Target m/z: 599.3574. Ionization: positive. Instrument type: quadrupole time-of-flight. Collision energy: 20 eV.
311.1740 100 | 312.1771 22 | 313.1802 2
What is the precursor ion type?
[2M+Na]+
Top-ranked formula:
C17H24N2O2
Annotate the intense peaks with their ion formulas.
311.1740 C17H24N2NaO2+
What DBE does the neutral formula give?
7
